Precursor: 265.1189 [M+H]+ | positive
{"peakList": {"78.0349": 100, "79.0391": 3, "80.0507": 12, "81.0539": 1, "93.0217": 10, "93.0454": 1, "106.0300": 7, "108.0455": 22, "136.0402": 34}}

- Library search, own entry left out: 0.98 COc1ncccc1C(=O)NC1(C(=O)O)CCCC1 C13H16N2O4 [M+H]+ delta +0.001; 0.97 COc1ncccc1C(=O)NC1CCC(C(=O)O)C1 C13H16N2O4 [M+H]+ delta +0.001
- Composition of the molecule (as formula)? C13H16N2O4
- What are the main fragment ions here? 136.0402 C7H6NO2+, 108.0455 C6H6NO+, 78.0349 C5H4N+
- Connectivity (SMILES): COc1ncccc1C(=O)NC(C)(C(=O)O)C1CC1
- Instrument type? Bruker timsTOF Pro 2
- Which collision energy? 60 eV
- CCS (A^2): 155.6
